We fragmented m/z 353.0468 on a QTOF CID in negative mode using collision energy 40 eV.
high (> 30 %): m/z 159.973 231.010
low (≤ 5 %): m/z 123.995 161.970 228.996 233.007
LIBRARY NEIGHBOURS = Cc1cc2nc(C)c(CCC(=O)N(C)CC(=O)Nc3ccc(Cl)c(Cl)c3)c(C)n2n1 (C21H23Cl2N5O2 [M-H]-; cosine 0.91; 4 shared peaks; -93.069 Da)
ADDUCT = [M-H]-
FORMULA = C16H16Cl2N2O3
FRAGMENTS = 231.010 C9H9Cl2N2O-; 159.973 C6H4Cl2N-
SMILES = CN(CC(=O)Nc1ccc(Cl)c(Cl)c1)C(=O)CCc1ccco1
